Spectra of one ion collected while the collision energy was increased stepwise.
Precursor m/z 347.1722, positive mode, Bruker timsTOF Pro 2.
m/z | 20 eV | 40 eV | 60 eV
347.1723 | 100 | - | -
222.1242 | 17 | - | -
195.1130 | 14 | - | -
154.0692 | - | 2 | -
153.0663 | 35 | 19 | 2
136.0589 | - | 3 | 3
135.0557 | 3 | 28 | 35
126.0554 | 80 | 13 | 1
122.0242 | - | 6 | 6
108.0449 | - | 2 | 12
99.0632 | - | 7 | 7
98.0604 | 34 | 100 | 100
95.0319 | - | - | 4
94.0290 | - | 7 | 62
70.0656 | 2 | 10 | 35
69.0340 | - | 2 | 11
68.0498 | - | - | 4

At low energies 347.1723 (C17H23N4O4+) dominates the spectrum; 98.0604 (C5H8NO+) does so at high energies.
Which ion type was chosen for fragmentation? [M+H]+
What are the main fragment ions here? 222.1242 C11H16N3O2+, 195.1130 C10H15N2O2+, 153.0663 C7H9N2O2+, 135.0557 C7H7N2O+, 126.0554 C6H8NO2+, 108.0449 C6H6NO+, 98.0604 C5H8NO+, 94.0290 C5H4NO+
Molecular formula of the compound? C17H22N4O4
Annotated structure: C(=O)(NC)c1cc(OC2CCN(C(=O)CN3CCCC3=O)C2)ccn1
